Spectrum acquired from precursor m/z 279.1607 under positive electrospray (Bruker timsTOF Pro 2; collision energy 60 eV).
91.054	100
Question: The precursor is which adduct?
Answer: [M+H-2H2O]+
Question: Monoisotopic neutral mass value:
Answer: 314.1743
Question: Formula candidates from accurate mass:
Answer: C9H24ClFN8O (0.0 ppm), C17H22N4O2 (+0.9 ppm), C11H28Cl2N6 (-2.2 ppm), C13H18N10 (+9.4 ppm); 29 CHNOPSFCl formulas within 10 ppm
Question: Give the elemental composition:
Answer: C17H22N4O2
Question: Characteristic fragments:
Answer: 91.054 = benzyl/tropylium
Question: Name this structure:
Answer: 3-[({[2-(1-methyl-1H-pyrazol-4-yl)oxolan-3-yl]methyl}amino)methyl]benzamide
Question: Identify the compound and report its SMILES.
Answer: Cn1cc(C2OCCC2CNCc2cccc(C(N)=O)c2)cn1
